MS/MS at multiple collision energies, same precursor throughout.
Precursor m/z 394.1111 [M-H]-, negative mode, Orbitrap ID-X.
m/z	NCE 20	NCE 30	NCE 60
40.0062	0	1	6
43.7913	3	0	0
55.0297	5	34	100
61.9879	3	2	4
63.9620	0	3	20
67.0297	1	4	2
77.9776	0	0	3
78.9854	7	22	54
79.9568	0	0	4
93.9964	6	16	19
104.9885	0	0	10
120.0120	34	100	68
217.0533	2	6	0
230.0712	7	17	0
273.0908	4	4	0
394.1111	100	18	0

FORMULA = C17H22ClN5O2S
SMILES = CC(NS(C)(=O)=O)c1nnc(N2CC=C(c3cccc(Cl)c3)CC2)n1C
